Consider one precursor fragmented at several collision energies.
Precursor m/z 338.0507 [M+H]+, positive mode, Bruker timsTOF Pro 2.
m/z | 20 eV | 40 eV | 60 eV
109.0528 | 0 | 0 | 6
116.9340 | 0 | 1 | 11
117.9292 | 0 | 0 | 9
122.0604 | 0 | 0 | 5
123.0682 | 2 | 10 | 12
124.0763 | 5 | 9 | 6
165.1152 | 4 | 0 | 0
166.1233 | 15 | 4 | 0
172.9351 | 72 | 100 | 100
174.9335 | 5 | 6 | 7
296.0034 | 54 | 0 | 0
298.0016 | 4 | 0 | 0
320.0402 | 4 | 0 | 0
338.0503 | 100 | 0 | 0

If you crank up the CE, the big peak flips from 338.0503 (C14H17BrN3O2+) to 172.9351 (C4H2BrN2O+).
- Formula: C14H16BrN3O2
- Top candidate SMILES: CC(C)Oc1ccc(NC(=O)c2[nH]ncc2Br)c(C)c1
